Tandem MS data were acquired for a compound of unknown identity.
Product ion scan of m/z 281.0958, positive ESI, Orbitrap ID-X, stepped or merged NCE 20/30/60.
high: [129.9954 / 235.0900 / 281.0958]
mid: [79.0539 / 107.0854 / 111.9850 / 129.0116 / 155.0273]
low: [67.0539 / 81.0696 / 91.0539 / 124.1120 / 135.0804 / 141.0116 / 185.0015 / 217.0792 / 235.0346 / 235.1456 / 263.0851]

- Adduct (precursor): [M+H]+
- What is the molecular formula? C13H16N2O3S
- What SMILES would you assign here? O=C(O)C1CC2CCCCC2N1C(=O)c1cscn1
